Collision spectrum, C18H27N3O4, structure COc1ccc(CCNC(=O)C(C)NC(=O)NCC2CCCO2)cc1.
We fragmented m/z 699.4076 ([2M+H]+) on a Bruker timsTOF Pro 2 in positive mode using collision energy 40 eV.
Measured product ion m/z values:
<mz_values>171.1155 199.1082 201.0666 223.1441 240.0807 350.2081</mz_values>
<intensity_values>17 76 4 100 11 3</intensity_values>
